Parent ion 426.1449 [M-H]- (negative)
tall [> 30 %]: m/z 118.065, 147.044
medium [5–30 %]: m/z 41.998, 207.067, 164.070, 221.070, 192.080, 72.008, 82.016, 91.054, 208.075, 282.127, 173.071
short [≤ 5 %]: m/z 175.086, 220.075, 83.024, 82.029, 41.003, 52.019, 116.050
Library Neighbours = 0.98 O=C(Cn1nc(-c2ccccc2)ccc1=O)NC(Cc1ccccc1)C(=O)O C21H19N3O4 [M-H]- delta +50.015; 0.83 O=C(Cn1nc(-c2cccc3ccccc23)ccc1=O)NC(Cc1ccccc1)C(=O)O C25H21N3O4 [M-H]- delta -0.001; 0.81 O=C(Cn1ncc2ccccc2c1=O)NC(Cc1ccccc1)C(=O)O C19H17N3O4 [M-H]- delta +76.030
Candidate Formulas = C18H32ClFNO3PS (+2.0 ppm), C25H21N3O4 (-2.4 ppm), C16H23FN7O4P (-2.7 ppm), C25H27ClFNS (-3.5 ppm); 90 CHNOPSFCl formulas within 5 ppm
Formula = C25H21N3O4
Precursor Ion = C25H20N3O4-
Diagnostic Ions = 41.998 = cyanate
Smiles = O=C(Cn1nc(-c2ccc3ccccc3c2)ccc1=O)NC(Cc1ccccc1)C(=O)O
Instrument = Orbitrap ID-X
Collision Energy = NCE 60%
